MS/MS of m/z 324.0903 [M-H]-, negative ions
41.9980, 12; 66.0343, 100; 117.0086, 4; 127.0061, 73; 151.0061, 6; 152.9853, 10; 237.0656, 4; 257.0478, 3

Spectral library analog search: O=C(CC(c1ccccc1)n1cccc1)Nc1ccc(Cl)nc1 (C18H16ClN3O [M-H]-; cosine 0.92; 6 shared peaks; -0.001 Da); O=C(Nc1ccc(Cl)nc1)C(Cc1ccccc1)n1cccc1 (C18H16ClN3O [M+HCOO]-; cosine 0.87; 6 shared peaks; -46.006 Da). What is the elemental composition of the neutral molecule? C18H16ClN3O. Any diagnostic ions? 41.9980 = cyanate. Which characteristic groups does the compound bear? amide; benzene ring; pyridine; aryl chloride. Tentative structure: O=C(Nc1ccc(Cl)cn1)C(Cc1ccccc1)n1cccc1. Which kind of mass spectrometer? Orbitrap ID-X. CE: 60% (normalized).
